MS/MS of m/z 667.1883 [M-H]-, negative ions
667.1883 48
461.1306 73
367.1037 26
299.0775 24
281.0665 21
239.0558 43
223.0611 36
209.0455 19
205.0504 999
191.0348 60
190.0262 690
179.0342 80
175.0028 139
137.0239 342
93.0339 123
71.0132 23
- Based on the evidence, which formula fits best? C30H36O17
- Formula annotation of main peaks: 205.0504 C11H9O4-; 190.0262 C10H6O4-; 137.0239 C7H5O3-
- Substructure-indicative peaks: 179.0342 = caffeate
- Which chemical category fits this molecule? Phenylpropanoids and polyketides / Cinnamic acids and derivatives
- Functional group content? ester, phenol, alcohol, methoxy, glycoside, benzene ring
- Connectivity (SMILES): Oc1c(OC)cc(C=CC(=O)OC2C(O)C(CO)OC2(CO)OC2OC(COC(=O)c3ccc(O)cc3)C(O)C(O)C2O)cc1OC
- What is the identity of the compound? Tenuifoliside B
- Known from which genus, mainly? Polygala
- MS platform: Orbitrap ID-X
- Which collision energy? merged NCE 20/30/60
